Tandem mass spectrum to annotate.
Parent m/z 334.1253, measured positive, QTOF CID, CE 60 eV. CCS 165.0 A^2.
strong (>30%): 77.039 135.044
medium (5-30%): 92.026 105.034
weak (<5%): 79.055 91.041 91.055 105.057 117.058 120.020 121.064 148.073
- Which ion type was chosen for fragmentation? [M+H]+
- Which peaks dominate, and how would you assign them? 135.044 C8H7O2+, 92.026 C6H4O+, 77.039 C6H5+
- Calculated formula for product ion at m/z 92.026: C6H4O+
- Fingerprint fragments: 135.044 = methylenedioxybenzyl or methoxybenzoyl; 77.039 = phenyl
- Which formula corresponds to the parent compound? C18H17F2NO3
- Structural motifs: amide; alcohol; methoxy; benzene ring; pyrrolidine; aryl fluoride
- SMILES: COc1ccccc1C(=O)N1CC(O)CC1c1cc(F)ccc1F
